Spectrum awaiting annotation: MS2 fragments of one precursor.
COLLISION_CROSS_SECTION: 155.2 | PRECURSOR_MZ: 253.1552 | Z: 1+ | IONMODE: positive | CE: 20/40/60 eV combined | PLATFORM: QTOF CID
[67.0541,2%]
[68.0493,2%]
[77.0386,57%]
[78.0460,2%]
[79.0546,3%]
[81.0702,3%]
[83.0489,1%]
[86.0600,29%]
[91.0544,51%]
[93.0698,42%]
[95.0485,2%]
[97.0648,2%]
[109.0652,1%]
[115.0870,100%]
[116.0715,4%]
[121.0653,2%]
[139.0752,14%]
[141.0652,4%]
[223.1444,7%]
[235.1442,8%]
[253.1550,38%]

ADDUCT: [M+H]+
FORMULA: C13H20N2O3
SMILES: CNC(=O)C1CN(C(=O)C2CC23CCOCC3)C1
